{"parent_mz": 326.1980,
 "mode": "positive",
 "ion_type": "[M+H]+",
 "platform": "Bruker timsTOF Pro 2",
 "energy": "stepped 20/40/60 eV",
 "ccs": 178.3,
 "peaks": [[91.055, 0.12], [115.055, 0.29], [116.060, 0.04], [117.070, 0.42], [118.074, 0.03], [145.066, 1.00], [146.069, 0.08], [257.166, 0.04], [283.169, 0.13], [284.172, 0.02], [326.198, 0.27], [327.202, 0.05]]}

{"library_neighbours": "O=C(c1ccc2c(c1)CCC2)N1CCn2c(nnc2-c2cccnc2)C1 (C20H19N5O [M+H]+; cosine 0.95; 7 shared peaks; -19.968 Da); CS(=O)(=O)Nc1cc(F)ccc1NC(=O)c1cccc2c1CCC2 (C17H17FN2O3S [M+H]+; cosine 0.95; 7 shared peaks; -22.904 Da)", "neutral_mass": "325.1903", "formula": "C18H23N5O", "precursor_ion": "C18H24N5O+", "fragments": "257.166 C16H21N2O+, 145.066 C10H9O+, 117.070 C9H9+, 115.055 C9H7+, 91.055 C7H7+", "smiles": "CN(C)C1CN(C(=O)c2cccc3c2CCC3)CC1n1ccnn1"}
